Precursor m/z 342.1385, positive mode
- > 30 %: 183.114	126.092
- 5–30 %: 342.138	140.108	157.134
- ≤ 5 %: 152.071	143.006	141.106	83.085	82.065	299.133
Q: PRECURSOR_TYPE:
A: [M+H]+
Q: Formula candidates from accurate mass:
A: C16H21ClFN3O2 (+1.7 ppm), C8H19F4N5O5 (-3.0 ppm), C15H26Cl2FNO2 (-3.6 ppm), C14H17F6N3 (-4.2 ppm), C10H21F5N3O2P (+6.1 ppm); 52 CHNOPSFCl formulas within 10 ppm
Q: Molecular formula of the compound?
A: C16H21ClFN3O2
Q: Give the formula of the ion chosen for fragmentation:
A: C16H22ClFN3O2+
Q: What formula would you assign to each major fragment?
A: 183.114 C9H15N2O2+; 157.134 C8H17N2O+; 152.071 C8H10NO2+; 140.108 C8H14NO+; 126.092 C7H12NO+
Q: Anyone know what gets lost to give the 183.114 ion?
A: C7H7ClFN
Q: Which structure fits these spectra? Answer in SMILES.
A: CNC(=O)CC1CCN(C(=O)NCc2ccc(Cl)cc2F)CC1
Q: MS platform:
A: Bruker timsTOF Pro 2
Q: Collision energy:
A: 20 eV
Q: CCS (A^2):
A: 172.4
